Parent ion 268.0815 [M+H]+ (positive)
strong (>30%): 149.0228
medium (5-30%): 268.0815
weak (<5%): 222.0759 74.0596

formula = C12H13NO6
smiles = O=C(O)C(C)(O)CNC(=O)c1ccc2c(c1)OCO2
instrument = Orbitrap ID-X
collision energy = 15% (normalized)
